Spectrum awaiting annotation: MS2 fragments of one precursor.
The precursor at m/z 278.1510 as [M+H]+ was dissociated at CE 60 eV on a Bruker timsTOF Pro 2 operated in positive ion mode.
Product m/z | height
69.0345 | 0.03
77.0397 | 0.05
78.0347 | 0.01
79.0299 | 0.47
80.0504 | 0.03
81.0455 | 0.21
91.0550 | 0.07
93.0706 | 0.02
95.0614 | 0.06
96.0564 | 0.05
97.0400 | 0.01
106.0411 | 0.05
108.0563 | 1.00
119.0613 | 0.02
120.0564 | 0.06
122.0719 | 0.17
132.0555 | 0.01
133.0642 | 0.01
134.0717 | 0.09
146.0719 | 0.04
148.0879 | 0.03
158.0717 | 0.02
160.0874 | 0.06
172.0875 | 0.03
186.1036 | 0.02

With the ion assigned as [M+H]+, the free molecule has mass 278.1510 - 1.0073 = 277.1437.
Mass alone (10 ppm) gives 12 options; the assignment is C14H19N3O3, error +3.9 ppm, RDBE 7.
Product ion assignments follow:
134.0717 C7H8N3+, loss of C7H12O3
122.0719 C6H8N3+, loss of C8H12O3
108.0563 C5H6N3+, loss of C9H14O3
81.0455 C4H5N2+, loss of C10H15NO3
79.0299 C4H3N2+, loss of C10H17NO3
Structural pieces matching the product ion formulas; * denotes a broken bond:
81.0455 *c1ncccn1
79.0299 *c1ncccn1
Compound: O=C(O)C1CCC(C2CCN(c3ncccn3)CC2)O1; Formula: C14H19N3O3
